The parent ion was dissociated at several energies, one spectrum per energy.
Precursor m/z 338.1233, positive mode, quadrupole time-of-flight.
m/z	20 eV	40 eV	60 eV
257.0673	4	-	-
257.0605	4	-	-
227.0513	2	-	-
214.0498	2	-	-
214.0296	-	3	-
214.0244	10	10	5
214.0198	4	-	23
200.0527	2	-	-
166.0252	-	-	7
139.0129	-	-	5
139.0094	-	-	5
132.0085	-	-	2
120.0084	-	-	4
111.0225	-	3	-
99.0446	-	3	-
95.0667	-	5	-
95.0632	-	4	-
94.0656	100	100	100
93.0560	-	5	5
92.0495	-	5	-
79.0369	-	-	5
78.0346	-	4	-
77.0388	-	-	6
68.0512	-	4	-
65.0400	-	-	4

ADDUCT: [M+H]+
FRAGMENTS: 94.0656 C6H8N+
FORMULA: C15H14F3N5O
SMILES: CN(Cc1cccn1C)C(=O)c1cc2nccc(C(F)(F)F)n2n1
